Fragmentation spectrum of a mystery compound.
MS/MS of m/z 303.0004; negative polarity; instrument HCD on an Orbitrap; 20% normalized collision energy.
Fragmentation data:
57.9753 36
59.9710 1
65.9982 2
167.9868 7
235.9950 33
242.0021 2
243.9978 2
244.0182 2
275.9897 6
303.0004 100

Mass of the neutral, [M-H]- basis: 303.0004 + 1.0073 = 304.0077 Da
At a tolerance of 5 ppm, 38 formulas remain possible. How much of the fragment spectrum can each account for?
C9H6F2N4O4S -0.3 ppm, 49%
C10H10FN2O4PS -2.0 ppm, 51%
C11H10ClFN2O3S -2.6 ppm, 87%
C12H5FN4O3S +3.4 ppm, 54%
C12H8N4O2S2 -3.9 ppm, 96%
The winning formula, C12H8N4O2S2, shows a -3.9 ppm deviation and RDBE 11.
Assigned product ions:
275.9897 C11H6N3O2S2-, loss of hydrogen cyanide (CHN)
235.9950 C9H6N3OS2-, loss of C3HNO
167.9868 C5H2N3O2S-, loss of C7H5NS
Matched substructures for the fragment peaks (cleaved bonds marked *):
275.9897 *C1C(=O)Nc2[nH]c(=S)[nH]c(=O)c2C1c1cccs1
235.9950 *Nc1[nH]c(=S)[nH]c(=O)c1C(*)c1cccs1
167.9868 *C(=O)Nc1[nH]c(=S)[nH]c(=O)c1*
Output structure N#CC1C(=O)Nc2[nH]c(=S)[nH]c(=O)c2C1c1cccs1, formula C12H8N4O2S2.
